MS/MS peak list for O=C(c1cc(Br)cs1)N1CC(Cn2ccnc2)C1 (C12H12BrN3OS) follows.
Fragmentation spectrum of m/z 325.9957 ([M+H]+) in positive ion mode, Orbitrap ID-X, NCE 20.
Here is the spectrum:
109.076 3 C6H9N2+
120.080 4
121.076 4 C7H9N2+
139.086 3
188.900 16 C5H2BrOS+
307.985 3 C12H11BrN3S+
325.995 100 C12H13BrN3OS+
